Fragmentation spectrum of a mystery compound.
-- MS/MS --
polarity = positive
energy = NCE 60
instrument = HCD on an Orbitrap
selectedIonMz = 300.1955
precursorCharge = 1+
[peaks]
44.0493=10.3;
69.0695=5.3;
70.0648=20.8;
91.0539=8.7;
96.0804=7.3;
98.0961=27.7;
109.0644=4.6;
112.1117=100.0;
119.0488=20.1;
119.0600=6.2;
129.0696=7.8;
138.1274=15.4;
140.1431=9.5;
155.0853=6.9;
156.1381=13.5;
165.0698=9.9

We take [M+H]+, so the intact neutral weighs 300.1955 - 1.0073 = 299.1882 Da.
10 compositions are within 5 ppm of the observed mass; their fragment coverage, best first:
C19H25NO2 -1.0 ppm, 94%
C12H22FN7O +4.1 ppm, 91%
C16H26FNO3 -4.8 ppm, 81%
C12H25N7S -3.3 ppm, 77%
Taking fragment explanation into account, C19H25NO2 ranks highest (-1.0 ppm; RDBE 8).
Consistent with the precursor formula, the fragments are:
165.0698 C13H9+, loss of C6H17NO2
156.1381 C9H18NO+, loss of C10H8O
140.1431 C9H18N+, loss of C10H8O2
138.1274 C9H16N+, loss of C10H10O2
129.0696 C10H9+, loss of C9H17NO2
112.1117 C7H14N+, loss of C12H12O2
98.0961 C6H12N+, loss of C13H14O2
70.0648 C4H8N+, loss of C15H18O2
44.0493 C2H6N+, loss of C17H20O2
Fragments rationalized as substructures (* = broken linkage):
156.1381 *CC(O)CN1CCC(C)CC1
140.1431 *CC(*)CN1CCC(C)CC1
138.1274 *CC(*)CN1CCC(C)CC1
129.0696 *c1ccc2ccccc2c1
Best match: CC1CCN(CC(O)COc2ccc3ccccc3c2)CC1 [C19H25NO2]
